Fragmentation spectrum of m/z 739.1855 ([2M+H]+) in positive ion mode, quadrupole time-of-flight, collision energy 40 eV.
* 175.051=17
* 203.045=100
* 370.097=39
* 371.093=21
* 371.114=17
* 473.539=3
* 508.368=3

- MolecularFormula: C19H16ClN3O3
- Write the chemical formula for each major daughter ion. 203.045 C10H7N2O3+, 175.051 C9H7N2O2+
- SMILES: O=C(Cn1c(=O)[nH]c2ccccc2c1=O)N1CCc2c(Cl)cccc2C1
- Compound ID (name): 3-[2-(5-chloro-1,2,3,4-tetrahydroisoquinolin-2-yl)-2-oxoethyl]-1,2,3,4-tetrahydroquinazoline-2,4-dione
